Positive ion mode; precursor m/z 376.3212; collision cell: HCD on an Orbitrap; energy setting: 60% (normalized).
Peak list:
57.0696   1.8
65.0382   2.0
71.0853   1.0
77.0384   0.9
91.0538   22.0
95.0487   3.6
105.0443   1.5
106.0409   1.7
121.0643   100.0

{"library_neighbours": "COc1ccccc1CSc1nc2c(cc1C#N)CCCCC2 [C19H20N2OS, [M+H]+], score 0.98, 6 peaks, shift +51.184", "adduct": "[M+H]+", "neutral_mass": "375.3137", "formula": "C24H41NO2", "precursor_ion": "C24H42NO2+", "class": "Phenol ethers", "np_class": "Fatty acids > Fatty amides > N-acyl amines", "groups": "amide, methoxy, benzene ring, long alkyl chain", "smiles": "CCCCCCCCCCCCCCCC(=O)NCc1cccc(OC)c1", "name": "N-(3-Methoxybenzyl)palmitamide"}
